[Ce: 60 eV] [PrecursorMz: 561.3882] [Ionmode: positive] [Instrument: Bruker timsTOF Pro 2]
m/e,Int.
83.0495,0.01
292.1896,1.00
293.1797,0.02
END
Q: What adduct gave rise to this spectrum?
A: [2M+Na]+
Q: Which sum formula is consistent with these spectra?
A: C15H27NO3
Q: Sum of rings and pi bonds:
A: 3
Q: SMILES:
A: COC1C(C)(C)C(NC(=O)CC2CCCO2)C1(C)C
